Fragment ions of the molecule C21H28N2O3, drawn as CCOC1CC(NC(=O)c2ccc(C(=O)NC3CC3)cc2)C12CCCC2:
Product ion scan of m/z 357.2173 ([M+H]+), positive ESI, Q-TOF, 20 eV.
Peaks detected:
[79.0547]=326 C6H7+; [85.0650]=34 C5H9O+; [107.0861]=565 C8H11+; [109.1015]=21 C8H13+; [125.0965]=83 C8H13O+; [148.0400]=137 C8H6NO2+; [153.1280]=260 C10H17O+; [188.0714]=563 C11H10NO2+; [205.0981]=294 C11H13N2O2+; [254.1188]=42 C16H16NO2+; [300.1600]=25 C18H22NO3+; [311.1759]=125 C19H23N2O2+; [357.2184]=999 C21H29N2O3+
CCS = 202.3
